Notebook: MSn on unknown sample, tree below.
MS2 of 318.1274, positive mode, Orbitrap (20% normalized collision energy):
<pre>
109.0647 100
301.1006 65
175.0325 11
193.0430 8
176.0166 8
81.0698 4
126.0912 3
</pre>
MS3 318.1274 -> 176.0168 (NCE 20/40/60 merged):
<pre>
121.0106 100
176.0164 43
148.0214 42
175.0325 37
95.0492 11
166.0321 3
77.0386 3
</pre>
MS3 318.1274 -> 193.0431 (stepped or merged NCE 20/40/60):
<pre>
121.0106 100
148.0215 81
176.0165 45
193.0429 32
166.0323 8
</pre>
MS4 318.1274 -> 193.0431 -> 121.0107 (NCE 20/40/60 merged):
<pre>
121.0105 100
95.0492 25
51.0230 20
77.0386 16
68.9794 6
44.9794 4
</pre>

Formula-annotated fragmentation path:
C16H20N3O2S+ -(C7H14N2O)-> C9H6NOS+
C16H20N3O2S+ -(C7H11NO)-> C9H9N2OS+
{"adduct": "[M+H]+", "formula": "C16H19N3O2S", "smiles": "NC(=O)C1CCCCC1NC(=O)Cc1nsc2ccccc12"}
